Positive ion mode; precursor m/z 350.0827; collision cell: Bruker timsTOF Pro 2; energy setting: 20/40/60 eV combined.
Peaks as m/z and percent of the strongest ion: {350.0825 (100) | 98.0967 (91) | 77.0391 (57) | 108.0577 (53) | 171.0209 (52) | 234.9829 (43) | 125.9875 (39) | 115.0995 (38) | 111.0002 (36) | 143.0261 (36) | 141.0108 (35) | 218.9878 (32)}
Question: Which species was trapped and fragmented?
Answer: [M+H]+
Question: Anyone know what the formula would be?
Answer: C14H20ClNO5S
Question: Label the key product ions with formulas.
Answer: 171.0209 C8H8ClO2+; 98.0967 C6H12N+; 77.0391 C6H5+
Question: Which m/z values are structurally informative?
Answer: 77.0391 = phenyl
Question: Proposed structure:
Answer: c1(S(=O)(=O)N2CC(C)OC(C)C2)cc(OC)c(Cl)cc1OC
